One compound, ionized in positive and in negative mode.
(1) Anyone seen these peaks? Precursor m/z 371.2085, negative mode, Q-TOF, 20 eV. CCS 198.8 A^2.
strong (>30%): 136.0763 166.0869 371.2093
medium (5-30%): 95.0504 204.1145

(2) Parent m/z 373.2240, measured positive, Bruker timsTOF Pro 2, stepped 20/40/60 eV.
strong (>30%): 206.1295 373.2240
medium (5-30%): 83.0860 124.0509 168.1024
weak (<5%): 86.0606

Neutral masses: 372.2158 from 371.2085 as [M-H]-; 372.2167 from 373.2240 as [M+H]+.
Question: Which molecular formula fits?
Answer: C20H28N4O3
Question: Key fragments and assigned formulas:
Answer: from the [M-H]- precursor, 204.1145 C11H14N3O-, 166.0869 C9H12NO2-, 136.0763 C8H10NO-, 95.0504 C6H7O-
Question: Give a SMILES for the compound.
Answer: c1(C2COCCN2C(=O)Nc2cn(C)nc2C2CCCCC2)ccc(C)o1
